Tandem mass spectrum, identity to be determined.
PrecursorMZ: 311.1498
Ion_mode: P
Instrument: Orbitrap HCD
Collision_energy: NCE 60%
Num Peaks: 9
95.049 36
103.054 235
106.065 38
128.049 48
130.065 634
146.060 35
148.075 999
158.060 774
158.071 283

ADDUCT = [M+H]+
FORMULA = C17H18N4O2
SMILES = Cn1ccc2c(C(=O)N3CCC(c4ncon4)CC3)cccc21
